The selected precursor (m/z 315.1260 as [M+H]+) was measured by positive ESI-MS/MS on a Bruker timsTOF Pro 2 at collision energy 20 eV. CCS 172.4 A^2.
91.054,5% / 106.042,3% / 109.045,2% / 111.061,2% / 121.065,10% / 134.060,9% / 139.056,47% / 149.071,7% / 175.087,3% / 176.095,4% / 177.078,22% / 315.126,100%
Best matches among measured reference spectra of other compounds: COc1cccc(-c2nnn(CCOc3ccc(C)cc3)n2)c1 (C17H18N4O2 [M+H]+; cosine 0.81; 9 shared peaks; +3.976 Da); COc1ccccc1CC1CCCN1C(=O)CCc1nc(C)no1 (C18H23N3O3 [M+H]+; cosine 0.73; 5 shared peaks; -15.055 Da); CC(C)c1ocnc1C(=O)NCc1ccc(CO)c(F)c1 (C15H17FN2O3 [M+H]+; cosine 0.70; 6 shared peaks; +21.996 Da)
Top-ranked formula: C16H15FN4O2
Give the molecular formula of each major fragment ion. 177.078 C8H9N4O+; 139.056 C8H8FO+; 121.065 C8H9O+
Molecular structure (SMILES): c1(-c2nnn(CCOc3ccccc3F)n2)cccc(OC)c1
Name: 2-[2-(2-fluorophenoxy)ethyl]-5-(3-methoxyphenyl)-2H-1,2,3,4-tetrazole
